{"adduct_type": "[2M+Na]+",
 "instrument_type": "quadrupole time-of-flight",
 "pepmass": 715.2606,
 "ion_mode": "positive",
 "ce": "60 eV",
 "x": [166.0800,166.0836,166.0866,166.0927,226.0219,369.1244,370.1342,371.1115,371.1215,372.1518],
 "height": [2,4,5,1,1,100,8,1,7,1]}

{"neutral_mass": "346.1351", "formula": "C18H22N2O3S", "precursor_ion": "C36H44N4NaO6S2+", "fragments": "369.1244 C18H22N2NaO3S+, 166.0866 C9H12NO2+, 166.0836 C7H13NNaO2+", "groups": "ester; methoxy; urea; benzene ring; piperidine; thiophene", "name": "methyl 1-{[2-(1-benzothiophen-3-yl)ethyl]carbamoyl}piperidine-4-carboxylate", "smiles": "COC(=O)C1CCN(C(=O)NCCc2csc3ccccc23)CC1"}
